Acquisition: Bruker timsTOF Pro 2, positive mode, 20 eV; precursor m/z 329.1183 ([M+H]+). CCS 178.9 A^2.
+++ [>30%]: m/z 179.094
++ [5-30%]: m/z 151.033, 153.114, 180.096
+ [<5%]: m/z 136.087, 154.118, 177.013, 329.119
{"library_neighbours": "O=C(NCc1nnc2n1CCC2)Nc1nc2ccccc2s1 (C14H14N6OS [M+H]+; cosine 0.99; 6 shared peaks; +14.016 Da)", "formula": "C15H16N6OS", "smiles": "Cc1nnc(CNC(=O)Nc2nc3ccccc3s2)n1C1CC1", "name": "1-(1,3-benzothiazol-2-yl)-3-[(4-cyclopropyl-5-methyl-4H-1,2,4-triazol-3-yl)methyl]urea"}
